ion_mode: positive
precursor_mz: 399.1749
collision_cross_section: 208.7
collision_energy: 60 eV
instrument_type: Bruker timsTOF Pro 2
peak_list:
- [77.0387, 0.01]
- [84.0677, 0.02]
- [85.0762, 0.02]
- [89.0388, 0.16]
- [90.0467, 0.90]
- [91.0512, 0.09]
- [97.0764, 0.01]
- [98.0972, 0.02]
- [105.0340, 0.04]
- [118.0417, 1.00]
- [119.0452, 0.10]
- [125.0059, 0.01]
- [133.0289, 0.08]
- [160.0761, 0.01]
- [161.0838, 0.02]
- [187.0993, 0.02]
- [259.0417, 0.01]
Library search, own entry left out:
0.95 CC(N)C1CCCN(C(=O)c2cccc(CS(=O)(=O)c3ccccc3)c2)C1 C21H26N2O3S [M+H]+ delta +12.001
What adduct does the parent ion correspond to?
[M+H]+
Which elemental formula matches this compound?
C22H26N2O3S
The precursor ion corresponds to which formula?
C22H27N2O3S+
Ring/double-bond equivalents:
11
Which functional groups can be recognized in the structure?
amide, sulfone, tertiary amine, benzene ring, piperazine
SMILES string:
O=C(c1ccc(CS(=O)(=O)c2ccccc2)cc1)N1CCN(CC2CC2)CC1
Which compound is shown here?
1-{4-[(benzenesulfonyl)methyl]benzoyl}-4-(cyclopropylmethyl)piperazine
